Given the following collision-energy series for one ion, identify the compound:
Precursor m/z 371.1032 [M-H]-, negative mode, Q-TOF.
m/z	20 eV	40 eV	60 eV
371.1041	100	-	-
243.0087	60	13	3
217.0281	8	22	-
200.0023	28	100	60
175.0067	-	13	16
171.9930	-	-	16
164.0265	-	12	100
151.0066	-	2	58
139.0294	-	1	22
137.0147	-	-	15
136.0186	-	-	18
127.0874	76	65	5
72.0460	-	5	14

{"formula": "C17H17ClN6O2", "smiles": "CN(C(=O)Nc1ccn(-c2ccc(Cl)cc2C#N)n1)C1CC(C(N)=O)C1", "name": "(1s,3s)-3-({[1-(4-chloro-2-cyanophenyl)-1H-pyrazol-3-yl]carbamoyl}(methyl)amino)cyclobutane-1-carboxamide"}
